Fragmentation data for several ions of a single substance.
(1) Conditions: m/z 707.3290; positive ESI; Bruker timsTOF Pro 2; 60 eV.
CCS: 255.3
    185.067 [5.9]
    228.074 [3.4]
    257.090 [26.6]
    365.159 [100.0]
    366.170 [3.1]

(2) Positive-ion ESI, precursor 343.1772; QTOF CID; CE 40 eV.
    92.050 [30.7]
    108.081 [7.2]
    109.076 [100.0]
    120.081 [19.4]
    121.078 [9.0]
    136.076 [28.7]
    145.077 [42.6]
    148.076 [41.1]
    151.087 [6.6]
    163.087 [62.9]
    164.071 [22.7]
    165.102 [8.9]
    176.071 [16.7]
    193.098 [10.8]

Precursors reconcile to 342.1699 from 707.3290 as [2M+Na]+, 342.1699 from 343.1772 as [M+H]+.
- Which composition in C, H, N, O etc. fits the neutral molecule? C18H22N4O3
- Assign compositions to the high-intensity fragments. from the [M+H]+ precursor, 163.087 C9H11N2O+; 148.076 C9H10NO+; 145.077 C9H9N2+; 109.076 C6H9N2+; 92.050 C6H6N+
- Tentative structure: Cc1cccc(NC(=O)CCNC(=O)c2noc3c2CCCCC3)n1
